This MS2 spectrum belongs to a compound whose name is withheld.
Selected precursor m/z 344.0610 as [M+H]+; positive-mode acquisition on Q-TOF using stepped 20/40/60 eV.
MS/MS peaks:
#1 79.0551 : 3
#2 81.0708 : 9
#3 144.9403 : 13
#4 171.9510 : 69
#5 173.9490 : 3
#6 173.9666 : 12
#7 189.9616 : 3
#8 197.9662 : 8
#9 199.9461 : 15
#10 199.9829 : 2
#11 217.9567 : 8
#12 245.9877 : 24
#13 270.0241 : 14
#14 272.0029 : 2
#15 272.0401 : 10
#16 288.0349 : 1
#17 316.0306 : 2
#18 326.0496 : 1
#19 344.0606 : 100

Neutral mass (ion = [M+H]+): 344.0610 - 1.0073 = 343.0537 Da.
The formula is C13H18BrN3O3 (+1.7 ppm, RDBE 6).
Main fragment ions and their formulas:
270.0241 C10H13BrN3O+, loss of C3H6O2
245.9877 C7H9BrN3O2+, loss of C6H10O
199.9461 C5H3BrN3O+, loss of C8H16O2
173.9666 C4H5BrN3+, loss of C9H14O3
171.9510 C4H3BrN3+, loss of C9H16O3
Possible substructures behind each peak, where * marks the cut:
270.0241 *c1ncc(Br)c(NC2CC(O)C2(C)C)n1
245.9877 *Nc1nc(C(=O)OCC)ncc1Br
199.9461 *Nc1nc(C(*)=O)ncc1Br
173.9666 *Nc1nc(*)ncc1Br
Compound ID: ethyl 5-bromo-4-[(3-hydroxy-2,2-dimethylcyclobutyl)amino]pyrimidine-2-carboxylate; molecular formula C13H18BrN3O3; SMILES CCOC(=O)c1ncc(Br)c(NC2CC(O)C2(C)C)n1
